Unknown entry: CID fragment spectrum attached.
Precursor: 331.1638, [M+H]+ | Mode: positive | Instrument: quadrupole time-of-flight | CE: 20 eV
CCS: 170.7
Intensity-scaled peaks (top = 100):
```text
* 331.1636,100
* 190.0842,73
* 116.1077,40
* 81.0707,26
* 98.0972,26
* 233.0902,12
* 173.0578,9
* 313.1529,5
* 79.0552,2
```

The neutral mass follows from [M+H]+ as 331.1638 - 1.0073 = 330.1565 Da.
Taking C16H21F3N2O2 from the 46 candidates at 10 ppm (+3.1 ppm error, RDBE 6).
So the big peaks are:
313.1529 C16H20F3N2O+, loss of water (H2O)
233.0902 C10H12F3N2O+, loss of C6H10O
190.0842 C9H11F3N+, loss of C7H11NO2
173.0578 C9H8F3+, loss of C7H14N2O2
116.1077 C6H14NO+, loss of C10H8F3NO
98.0972 C6H12N+, loss of C10H10F3NO2
81.0707 C6H9+, loss of C10H13F3N2O2
Fragment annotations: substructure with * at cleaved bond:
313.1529 *C1CC(NC(=O)NC(Cc2ccccc2)C(F)(F)F)C1(C)C
233.0902 *NC(=O)NC(Cc1ccccc1)C(F)(F)F
190.0842 *NC(Cc1ccccc1)C(F)(F)F
173.0578 *C(Cc1ccccc1)C(F)(F)F
Identification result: 3-(3-hydroxy-2,2-dimethylcyclobutyl)-1-(1,1,1-trifluoro-3-phenylpropan-2-yl)urea (C16H21F3N2O2) with SMILES C(c1ccccc1)C(NC(=O)NC1CC(O)C1(C)C)C(F)(F)F.
